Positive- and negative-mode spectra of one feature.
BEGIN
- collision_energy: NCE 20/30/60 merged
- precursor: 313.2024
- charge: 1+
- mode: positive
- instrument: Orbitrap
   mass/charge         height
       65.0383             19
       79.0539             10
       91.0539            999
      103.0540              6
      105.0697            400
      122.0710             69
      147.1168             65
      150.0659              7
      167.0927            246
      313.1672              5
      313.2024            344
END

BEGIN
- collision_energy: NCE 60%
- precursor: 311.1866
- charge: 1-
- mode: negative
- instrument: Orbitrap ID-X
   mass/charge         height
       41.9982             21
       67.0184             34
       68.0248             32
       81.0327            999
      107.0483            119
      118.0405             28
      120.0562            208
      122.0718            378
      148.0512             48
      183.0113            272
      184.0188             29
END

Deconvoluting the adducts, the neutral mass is 312.1951 from 313.2024 as [M+H]+; 312.1939 from 311.1866 as [M-H]-.
Formula: C18H24N4O
Fragments: from the [M+H]+ precursor, 167.0927 C7H11N4O+; 147.1168 C11H15+; 122.0710 C6H8N3+; 105.0697 C8H9+; 91.0539 C7H7+
Smiles: CC(C)CC(NC(=O)C1CCn2ncnc2C1)c1ccccc1
